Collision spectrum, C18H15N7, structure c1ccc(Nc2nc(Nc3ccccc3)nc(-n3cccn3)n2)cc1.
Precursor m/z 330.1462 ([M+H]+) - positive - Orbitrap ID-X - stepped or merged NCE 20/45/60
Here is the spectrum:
peak_list = [(69.0444, 25, "C3H5N2+"), (77.0383, 2, "C6H5+"), (92.0490, 3, "C6H6N+"), (95.0487, 3), (119.0600, 23), (144.0552, 48), (170.0711, 4), (220.0868, 13), (262.1085, 33, "C15H12N5+"), (330.1456, 100, "C18H16N7+")]
